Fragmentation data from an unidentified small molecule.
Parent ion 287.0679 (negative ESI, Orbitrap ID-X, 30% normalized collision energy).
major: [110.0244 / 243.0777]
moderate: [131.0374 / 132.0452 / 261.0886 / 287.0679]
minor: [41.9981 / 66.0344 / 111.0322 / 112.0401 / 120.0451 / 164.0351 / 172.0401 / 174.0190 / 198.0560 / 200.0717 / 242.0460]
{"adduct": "[M-H]-", "neutral_mass": "288.0746", "formula": "C14H12N2O5", "smiles": "O=C1CCC(N2Cc3ccc(C(=O)O)cc3C2=O)C(=O)N1"}
